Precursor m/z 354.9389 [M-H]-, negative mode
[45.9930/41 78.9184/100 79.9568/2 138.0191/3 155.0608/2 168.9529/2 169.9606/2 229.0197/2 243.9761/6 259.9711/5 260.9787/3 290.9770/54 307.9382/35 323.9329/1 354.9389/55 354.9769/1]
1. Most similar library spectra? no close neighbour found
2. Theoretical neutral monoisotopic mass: 355.9466
3. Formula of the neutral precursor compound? C12H9BrN2O4S
4. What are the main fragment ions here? 307.9382 C12H7BrNO2S-; 78.9184 Br-; 45.9930 NO2-
5. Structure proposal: O=[N+]([O-])c1ccccc1S(=O)(=O)Nc1ccc(Br)cc1
6. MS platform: Orbitrap ID-X
7. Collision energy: NCE 30%
